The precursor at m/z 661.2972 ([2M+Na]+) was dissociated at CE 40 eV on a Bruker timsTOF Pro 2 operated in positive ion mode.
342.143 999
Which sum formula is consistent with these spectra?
C16H21N3O4
